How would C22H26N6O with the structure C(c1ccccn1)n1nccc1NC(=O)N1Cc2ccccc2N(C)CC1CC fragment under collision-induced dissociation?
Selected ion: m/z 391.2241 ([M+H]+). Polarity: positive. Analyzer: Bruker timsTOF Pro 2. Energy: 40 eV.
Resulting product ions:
201.078 999 C10H9N4O+
92.050 407 C6H6N+
191.155 119 C12H19N2+
174.128 108 C12H16N+
122.097 55 C8H12N+
134.097 34 C9H12N+
159.105 28 C11H13N+
CCS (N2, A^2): 190.4
